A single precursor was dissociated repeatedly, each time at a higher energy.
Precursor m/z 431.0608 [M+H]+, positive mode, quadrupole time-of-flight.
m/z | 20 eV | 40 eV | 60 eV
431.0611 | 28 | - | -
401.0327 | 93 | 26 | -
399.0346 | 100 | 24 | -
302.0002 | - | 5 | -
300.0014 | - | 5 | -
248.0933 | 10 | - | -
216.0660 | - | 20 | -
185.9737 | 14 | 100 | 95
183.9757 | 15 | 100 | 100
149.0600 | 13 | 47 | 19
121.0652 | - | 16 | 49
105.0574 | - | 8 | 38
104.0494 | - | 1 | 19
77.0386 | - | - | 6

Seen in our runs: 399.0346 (C19H16BrN2O3+) tops the low-energy scan, 183.9757 (C7H7BrN+) tops the high-energy scan.
FRAGMENTS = 399.0346 C19H16BrN2O3+; 248.0933 C13H14NO4+; 216.0660 C12H10NO3+; 183.9757 C7H7BrN+; 149.0600 C9H9O2+; 121.0652 C8H9O+; 105.0574 C7H7N+; 104.0494 C7H6N+
FORMULA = C20H19BrN2O4
SMILES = COC(=O)c1ccc(CNC(=O)C2CC(=O)N(c3ccc(Br)cc3)C2)cc1
